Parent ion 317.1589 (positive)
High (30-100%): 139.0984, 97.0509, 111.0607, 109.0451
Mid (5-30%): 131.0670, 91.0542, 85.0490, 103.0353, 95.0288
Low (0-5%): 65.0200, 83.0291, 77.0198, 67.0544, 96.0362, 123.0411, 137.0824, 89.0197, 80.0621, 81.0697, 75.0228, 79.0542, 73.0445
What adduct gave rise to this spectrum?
[M+H]+
Possible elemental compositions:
C14H19F3N4O (+1.7 ppm), C16H28O2S2 (-4.6 ppm), C7H16F4N10 (+6.5 ppm), C14H25ClN4S (+8.8 ppm), C11H23F3N4OS (-9.0 ppm); 38 CHNOPSFCl formulas within 10 ppm
Formula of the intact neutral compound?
C14H19F3N4O
Neutral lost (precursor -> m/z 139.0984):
C8H9F3O
Top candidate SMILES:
CC1CN(C(=O)C2CCCC(C(F)(F)F)C2)c2ncnn2C1
Instrument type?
Bruker timsTOF Pro 2
Collision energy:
60 eV
CCS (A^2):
170.3
